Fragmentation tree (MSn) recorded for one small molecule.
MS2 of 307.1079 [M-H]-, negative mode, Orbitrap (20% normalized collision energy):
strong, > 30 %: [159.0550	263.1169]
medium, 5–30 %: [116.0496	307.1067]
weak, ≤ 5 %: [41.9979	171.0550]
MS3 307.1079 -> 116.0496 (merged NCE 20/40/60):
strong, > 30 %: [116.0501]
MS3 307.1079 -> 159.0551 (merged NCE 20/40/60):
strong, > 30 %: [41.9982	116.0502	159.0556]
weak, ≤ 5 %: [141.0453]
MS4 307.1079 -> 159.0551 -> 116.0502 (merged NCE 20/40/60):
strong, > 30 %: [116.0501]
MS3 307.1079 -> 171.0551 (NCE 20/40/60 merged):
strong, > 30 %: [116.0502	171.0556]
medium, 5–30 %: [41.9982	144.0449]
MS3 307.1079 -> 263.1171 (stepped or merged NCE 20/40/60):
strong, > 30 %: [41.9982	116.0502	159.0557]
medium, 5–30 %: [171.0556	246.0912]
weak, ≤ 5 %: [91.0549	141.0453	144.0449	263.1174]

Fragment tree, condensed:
C18H15N2O3- -(C10H9NO3)-> C8H6N-
C18H15N2O3- -(C8H8O2)-> C10H7N2O-
C18H15N2O3- -(CO2)-> C17H15N2O-
1. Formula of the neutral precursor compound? C18H16N2O3
2. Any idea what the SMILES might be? O=C(O)C(Cc1ccccc1)NC(=O)c1cc2ccccc2[nH]1
